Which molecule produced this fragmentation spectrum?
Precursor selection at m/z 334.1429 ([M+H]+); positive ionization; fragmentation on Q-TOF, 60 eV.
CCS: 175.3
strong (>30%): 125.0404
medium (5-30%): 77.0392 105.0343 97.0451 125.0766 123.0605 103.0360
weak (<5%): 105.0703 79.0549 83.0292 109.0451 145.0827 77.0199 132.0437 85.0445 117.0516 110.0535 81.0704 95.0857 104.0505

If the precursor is [M+H]+, then M = 334.1429 - 1.0073 = 333.1356 Da.
55 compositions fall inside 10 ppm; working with C16H19F4NO2 (+1.3 ppm; RDBE 6).
Observed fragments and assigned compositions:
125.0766 C8H10F+, loss of C8H10F3NO2
123.0605 C8H8F+, loss of C8H12F3NO2
103.0360 C5H5F2+, loss of C11H15F2NO2
97.0451 C6H6F+, loss of C10H14F3NO2
83.0292 C5H4F+, loss of C11H16F3NO2
Output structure O=C(Cc1ccc(O)c(F)c1)NCC1CCCC(C(F)(F)F)C1, formula C16H19F4NO2.
